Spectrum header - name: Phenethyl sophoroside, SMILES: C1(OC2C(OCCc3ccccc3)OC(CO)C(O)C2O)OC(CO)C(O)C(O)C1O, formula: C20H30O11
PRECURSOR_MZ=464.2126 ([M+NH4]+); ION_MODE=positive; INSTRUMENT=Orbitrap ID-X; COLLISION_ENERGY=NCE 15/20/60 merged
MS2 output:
57.033 / 6 "C3H5O+"
61.028 / 10 "C2H5O2+"
69.033 / 18 "C4H5O+"
73.028 / 3 "C3H5O2+"
81.033 / 7 "C5H5O+"
85.028 / 83 "C4H5O2+"
97.028 / 20 "C5H5O2+"
99.044 / 4 "C5H7O2+"
105.070 / 3 "C8H9+"
109.028 / 8 "C6H5O2+"
127.039 / 27 "C6H7O3+"
145.050 / 100 "C6H9O4+"
163.060 / 50 "C6H11O5+"
285.134 / 30 "C14H21O6+"
289.093 / 4 "C12H17O8+"
325.114 / 28 "C12H21O10+"
